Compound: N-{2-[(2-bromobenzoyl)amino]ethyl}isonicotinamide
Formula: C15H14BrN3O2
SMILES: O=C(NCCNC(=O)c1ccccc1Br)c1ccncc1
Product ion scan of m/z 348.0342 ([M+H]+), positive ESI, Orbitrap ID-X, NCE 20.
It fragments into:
strong (>30%): 182.9438 348.0334
medium (5-30%): 148.0867 149.0708 225.0021 225.9862
